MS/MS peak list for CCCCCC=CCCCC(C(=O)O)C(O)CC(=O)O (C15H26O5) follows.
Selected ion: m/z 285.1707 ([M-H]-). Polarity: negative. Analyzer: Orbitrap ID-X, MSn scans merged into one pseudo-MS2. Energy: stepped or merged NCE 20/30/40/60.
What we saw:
285.1695/27
223.1695/100
197.1541/29
181.1596/12
87.0086/12
43.0187/12
41.0030/7
